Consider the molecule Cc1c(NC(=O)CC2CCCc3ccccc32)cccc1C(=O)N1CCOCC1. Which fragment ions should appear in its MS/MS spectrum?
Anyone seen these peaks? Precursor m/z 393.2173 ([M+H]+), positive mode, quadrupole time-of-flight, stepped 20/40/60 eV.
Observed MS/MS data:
> 131.086;100 <C10H11+>
> 393.218;71 <C24H29N2O3+>
> 306.149;45 <C20H20NO2+>
> 91.055;21 <C7H7+>
> 176.071;15 <C10H10NO2+>
> 134.060;9 <C8H8NO+>
> 129.070;5 <C10H9+>
> 116.062;5 <C9H8+>
> 106.065;5 <C7H8N+>
> 263.140;4 <C14H19N2O3+>
> 114.056;3 <C5H8NO2+>
> 221.129;3 <C12H17N2O2+>
CCS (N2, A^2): 198.9
